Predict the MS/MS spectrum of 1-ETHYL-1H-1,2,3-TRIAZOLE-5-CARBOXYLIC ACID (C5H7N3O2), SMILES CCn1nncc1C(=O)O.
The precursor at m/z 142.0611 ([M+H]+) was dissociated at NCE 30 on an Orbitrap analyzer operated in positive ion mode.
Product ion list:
Tall, >30%: [114.029 68.997]
Medium, 5-30%: [142.061 96.019 69.008 68.013 44.013 43.018]
